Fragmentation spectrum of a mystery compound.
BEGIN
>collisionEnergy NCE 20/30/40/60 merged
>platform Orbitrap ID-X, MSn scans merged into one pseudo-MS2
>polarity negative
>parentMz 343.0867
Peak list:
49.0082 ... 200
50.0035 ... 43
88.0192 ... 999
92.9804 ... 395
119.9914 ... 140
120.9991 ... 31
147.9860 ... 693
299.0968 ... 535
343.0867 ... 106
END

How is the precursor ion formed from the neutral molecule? [M-H]-. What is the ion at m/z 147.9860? C7H2NOS-. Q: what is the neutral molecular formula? C16H16N4O3S. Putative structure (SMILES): Cn1nccc1CN(C(=O)c1cc2scc(C(=O)O)c2[nH]1)C1CC1.
